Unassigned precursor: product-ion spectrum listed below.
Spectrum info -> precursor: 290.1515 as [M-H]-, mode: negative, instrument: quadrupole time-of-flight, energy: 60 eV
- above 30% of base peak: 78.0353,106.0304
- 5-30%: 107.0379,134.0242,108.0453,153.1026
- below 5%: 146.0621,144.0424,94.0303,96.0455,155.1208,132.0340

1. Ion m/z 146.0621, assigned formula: C9H8NO-
2. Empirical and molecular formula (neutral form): C15H21N3O3
3. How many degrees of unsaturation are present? 7
4. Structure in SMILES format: n1cc(O)ccc1CC(=O)N1CCCCC1CNC(C)=O
5. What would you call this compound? N-({1-[2-(5-hydroxypyridin-2-yl)acetyl]piperidin-2-yl}methyl)acetamide
